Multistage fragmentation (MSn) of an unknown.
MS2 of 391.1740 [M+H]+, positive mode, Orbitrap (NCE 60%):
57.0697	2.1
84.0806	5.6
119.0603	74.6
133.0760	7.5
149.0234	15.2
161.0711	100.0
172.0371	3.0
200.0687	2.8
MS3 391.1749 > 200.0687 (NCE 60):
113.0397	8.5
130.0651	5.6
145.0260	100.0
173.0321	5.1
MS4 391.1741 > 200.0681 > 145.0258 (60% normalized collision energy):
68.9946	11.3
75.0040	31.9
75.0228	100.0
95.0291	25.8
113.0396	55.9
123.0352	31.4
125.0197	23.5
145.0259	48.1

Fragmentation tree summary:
C20H22F3N4O+ -(C10H13N3O)-> C10H9F3N+ -(C3H5N)-> C7H4F3+
{"formula": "C20H21F3N4O", "smiles": "O=c1[nH]c2ccccc2n1CCN1CCN(c2cccc(C(F)(F)F)c2)CC1", "name": "Flibanserin"}
